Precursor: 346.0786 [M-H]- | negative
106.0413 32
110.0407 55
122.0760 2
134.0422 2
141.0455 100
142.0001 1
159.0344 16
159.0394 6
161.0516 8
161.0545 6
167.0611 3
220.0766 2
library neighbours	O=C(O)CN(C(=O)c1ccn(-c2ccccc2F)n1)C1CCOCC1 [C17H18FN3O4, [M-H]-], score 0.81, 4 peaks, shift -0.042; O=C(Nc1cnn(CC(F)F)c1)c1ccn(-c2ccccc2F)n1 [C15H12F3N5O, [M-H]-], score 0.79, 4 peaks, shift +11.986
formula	C15H14FN5O2S
smiles	Cc1cc(C)nc(NS(=O)(=O)c2cnn(-c3ccccc3F)c2)n1
instrument	Bruker timsTOF Pro 2
collision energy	60 eV
ccs	182.1
